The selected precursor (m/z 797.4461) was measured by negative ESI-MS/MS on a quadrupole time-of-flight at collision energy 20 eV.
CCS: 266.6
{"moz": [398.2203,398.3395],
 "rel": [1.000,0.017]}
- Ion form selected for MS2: [2M-H]-
- Monoisotopic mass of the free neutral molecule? 399.2270
- Empirical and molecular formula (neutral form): C21H29N5O3
- Which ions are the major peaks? 398.2203 C21H28N5O3-
